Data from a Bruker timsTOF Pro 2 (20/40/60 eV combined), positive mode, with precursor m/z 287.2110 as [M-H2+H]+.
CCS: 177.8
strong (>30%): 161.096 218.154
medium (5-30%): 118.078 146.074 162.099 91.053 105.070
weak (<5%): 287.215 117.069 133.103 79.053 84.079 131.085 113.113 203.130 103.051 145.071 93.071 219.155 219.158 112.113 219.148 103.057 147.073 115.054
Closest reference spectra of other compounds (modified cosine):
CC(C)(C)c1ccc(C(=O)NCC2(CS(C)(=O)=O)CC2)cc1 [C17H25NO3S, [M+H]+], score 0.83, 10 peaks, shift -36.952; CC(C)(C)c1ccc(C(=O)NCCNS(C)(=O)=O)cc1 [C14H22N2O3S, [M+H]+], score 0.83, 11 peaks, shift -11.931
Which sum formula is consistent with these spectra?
C18H28N2O
Annotated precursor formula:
C18H27N2O+
Which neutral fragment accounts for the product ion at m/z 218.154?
C4H7N
What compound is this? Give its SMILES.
CC(C)(C)c1ccc(C(=O)NCCCN2CCCC2)cc1
